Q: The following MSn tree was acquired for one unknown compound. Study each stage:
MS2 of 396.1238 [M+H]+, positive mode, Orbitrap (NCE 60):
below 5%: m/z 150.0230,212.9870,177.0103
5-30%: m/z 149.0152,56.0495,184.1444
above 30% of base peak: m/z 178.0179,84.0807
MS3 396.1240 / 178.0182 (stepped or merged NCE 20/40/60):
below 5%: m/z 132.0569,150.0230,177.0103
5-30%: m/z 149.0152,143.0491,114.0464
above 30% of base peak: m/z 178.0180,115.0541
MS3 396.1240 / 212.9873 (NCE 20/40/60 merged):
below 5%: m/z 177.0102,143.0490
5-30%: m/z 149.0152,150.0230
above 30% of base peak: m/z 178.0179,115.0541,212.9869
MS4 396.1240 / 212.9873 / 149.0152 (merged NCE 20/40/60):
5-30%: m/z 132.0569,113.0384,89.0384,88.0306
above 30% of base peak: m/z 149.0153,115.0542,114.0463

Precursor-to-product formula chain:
C19H24Cl2N3O2+, minus C9H17N3O gives C10H7Cl2O+, minus CHClO gives C9H6Cl+
Question: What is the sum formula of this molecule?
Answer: C19H23Cl2N3O2
Question: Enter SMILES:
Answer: O=C(C1CC1c1ccc(Cl)cc1Cl)N1CCCC(N2CCNCC2=O)C1
